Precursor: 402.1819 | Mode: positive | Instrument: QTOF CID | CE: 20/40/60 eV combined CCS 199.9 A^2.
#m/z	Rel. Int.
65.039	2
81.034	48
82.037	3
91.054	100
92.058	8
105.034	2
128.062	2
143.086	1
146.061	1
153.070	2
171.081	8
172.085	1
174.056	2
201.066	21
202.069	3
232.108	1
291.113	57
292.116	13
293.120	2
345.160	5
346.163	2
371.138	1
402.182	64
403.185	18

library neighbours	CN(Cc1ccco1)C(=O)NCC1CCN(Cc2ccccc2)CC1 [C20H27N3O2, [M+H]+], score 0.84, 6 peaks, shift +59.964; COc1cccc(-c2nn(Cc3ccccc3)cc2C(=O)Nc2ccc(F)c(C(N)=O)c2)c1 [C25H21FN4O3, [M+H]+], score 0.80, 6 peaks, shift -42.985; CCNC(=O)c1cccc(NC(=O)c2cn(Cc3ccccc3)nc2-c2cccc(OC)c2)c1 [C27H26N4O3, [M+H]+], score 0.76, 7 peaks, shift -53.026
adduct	[M+H]+
candidate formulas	C18H28ClF4NO2 (+0.4 ppm), C14H32N3O6PS (-0.8 ppm), C24H23N3O3 (+1.7 ppm), C17H20FN9O2 (+5.5 ppm), C19H29F2N3S2 (-6.2 ppm); 101 CHNOPSFCl formulas within 10 ppm
formula	C24H23N3O3
fragments	291.113 C18H15N2O2+; 91.054 C7H7+; 81.034 C5H5O+
smiles	COc1ccc(-c2nn(Cc3ccccc3)cc2C(=O)N(C)Cc2ccco2)cc1
